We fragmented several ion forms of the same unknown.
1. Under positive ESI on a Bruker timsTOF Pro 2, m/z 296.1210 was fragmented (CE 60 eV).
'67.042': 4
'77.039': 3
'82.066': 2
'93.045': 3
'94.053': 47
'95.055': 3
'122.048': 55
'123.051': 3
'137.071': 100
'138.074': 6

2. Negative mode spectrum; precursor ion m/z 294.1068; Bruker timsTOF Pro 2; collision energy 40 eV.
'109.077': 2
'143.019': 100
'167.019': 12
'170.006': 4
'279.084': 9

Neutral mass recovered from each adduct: 295.1137 from 296.1210 as [M+H]+; 295.1141 from 294.1068 as [M-H]-.
FORMULA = C14H15F2N3O2
FRAGMENTS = from the [M-H]- precursor, 279.084 C13H11F2N3O2-; 170.006 C7H2F2NO2-; 167.019 C8H3F2NO-; 143.019 C6H3F2NO-
SMILES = COc1c(F)cc(NC(=O)c2cc(C(C)C)[nH]n2)cc1F
